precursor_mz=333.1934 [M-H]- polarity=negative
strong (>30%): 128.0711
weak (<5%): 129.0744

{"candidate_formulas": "C17H26N4O3 (+0.6 ppm), C10H26N10OS (-1.5 ppm), C12H26F4N4O2 (+4.5 ppm), C17H29ClF2N2 (+5.8 ppm), C17H31FO3S (+8.6 ppm); 20 CHNOPSFCl formulas within 10 ppm", "formula": "C17H26N4O3", "fragments": "128.0711 C6H10NO2-", "rdbe": "7", "smiles": "Cn1cc(NC(=O)N2CCC(C)(C(=O)O)C2)c(C2CCCCC2)n1", "name": "1-[(3-cyclohexyl-1-methyl-1H-pyrazol-4-yl)carbamoyl]-3-methylpyrrolidine-3-carboxylic acid", "instrument": "Bruker timsTOF Pro 2", "collision_energy": "40 eV", "ccs": "186.7"}
